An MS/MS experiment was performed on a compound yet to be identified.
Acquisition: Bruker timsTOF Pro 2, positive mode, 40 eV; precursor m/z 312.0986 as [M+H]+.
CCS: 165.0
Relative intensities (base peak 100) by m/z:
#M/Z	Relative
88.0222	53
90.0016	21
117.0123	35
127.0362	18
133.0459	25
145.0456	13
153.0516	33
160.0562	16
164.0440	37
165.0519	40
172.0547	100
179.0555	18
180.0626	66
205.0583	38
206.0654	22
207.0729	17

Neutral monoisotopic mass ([M+H]+): 312.0986 - 1.0073 = 311.0913 Da
Mass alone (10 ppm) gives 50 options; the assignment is C14H15F2N3OS, error +3.0 ppm, RDBE 8.
Product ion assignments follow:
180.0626 C10H8F2N+, loss of C4H8N2OS
172.0547 C6H10N3OS+, loss of C8H6F2
165.0519 C10H7F2+, loss of C4H9N3OS
164.0440 C10H6F2+, loss of C4H10N3OS
160.0562 C10H7FN+, loss of C4H9FN2OS
153.0516 C9H7F2+, loss of C5H9N3OS
127.0362 C7H5F2+, loss of C7H11N3OS
The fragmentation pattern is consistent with CCc1nsc(N2CC(O)CC2c2ccc(F)c(F)c2)n1, formula C14H15F2N3OS.
